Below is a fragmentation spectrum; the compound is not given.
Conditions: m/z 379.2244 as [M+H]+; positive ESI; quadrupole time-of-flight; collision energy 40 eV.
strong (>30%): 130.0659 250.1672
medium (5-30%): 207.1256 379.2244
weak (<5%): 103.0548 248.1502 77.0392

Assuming [M+H]+, what neutral mass results? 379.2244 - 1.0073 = 378.2171 Da.
My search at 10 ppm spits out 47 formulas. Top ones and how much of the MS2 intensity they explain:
C21H26N6O +0.8 ppm, 100%
C21H34N2S2 +2.1 ppm, 100%
C18H27FN6O2 -2.2 ppm, 100%
C20H30N2O5 +4.4 ppm, 100%
Fragment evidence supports C21H26N6O and C21H34N2S2 equally; accepted formula C21H26N6O at +0.8 ppm with RDBE 12.
Peak-by-peak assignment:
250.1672 C12H20N5O+, loss of C9H7N
207.1256 C10H15N4O+, loss of C11H12N2
130.0659 C9H8N+, loss of C12H19N5O
The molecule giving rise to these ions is C1CN(c2cc(N3CCOCC3)ncn2)CCN1Cc1cccc2[nH]ccc12 (C21H26N6O).
